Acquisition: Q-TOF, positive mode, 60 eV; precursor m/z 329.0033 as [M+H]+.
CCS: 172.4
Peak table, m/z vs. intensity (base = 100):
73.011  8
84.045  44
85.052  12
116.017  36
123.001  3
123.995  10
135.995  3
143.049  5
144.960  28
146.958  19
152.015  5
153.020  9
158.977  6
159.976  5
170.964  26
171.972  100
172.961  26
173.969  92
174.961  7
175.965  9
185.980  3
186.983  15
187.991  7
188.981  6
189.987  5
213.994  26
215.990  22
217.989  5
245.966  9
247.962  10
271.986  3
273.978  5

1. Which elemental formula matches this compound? C12H10Cl2N4OS
2. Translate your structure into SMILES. O=C1NCCC1Sc1n[nH]c(-c2cc(Cl)cc(Cl)c2)n1
3. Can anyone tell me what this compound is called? 3-{[5-(3,5-dichlorophenyl)-1H-1,2,4-triazol-3-yl]sulfanyl}pyrrolidin-2-one
